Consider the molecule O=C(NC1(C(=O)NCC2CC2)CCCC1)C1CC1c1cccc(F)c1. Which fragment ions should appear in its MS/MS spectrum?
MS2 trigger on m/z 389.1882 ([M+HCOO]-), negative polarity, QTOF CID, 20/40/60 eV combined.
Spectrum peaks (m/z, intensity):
	135.062:6 C9H8F-
	178.068:3 C10H9FNO-
	181.135:8 C10H17N2O-
	207.114:10 C11H15N2O2-
	343.183:100 C20H24FN2O2-
Collision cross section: 193.4
